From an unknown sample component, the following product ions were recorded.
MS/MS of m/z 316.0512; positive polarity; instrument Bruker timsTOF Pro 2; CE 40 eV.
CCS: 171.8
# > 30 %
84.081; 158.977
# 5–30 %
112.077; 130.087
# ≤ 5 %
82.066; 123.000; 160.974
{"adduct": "[M+H]+", "neutral_mass": "315.0429", "precursor_ion": "C14H16Cl2NO3+", "fragments": "158.977 C7H5Cl2+; 112.077 C6H10NO+; 84.081 C5H10N+", "formula": "C14H15Cl2NO3", "rdbe": "7", "groups": "carboxylic acid; amide; benzene ring; pyrrolidine; aryl chloride", "smiles": "CC1(C(=O)O)CCN(C(=O)Cc2ccc(Cl)c(Cl)c2)C1"}
